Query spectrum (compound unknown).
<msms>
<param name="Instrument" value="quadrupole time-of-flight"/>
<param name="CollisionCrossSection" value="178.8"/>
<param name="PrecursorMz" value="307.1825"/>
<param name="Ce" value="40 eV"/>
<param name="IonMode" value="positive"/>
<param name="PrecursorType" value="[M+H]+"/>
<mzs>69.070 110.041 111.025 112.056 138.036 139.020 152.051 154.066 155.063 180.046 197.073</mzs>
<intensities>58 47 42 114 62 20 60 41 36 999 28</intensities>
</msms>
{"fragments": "180.046 C9H7FNO2+; 152.051 C8H7FNO+; 138.036 C7H5FNO+; 112.056 C6H7FN+; 69.070 C5H9+", "formula": "C17H23FN2O2", "smiles": "CC(=O)Nc1ccc(F)c(C(=O)NCCCC2CCCC2)c1", "name": "N-(3-cyclopentylpropyl)-5-acetamido-2-fluorobenzamide"}
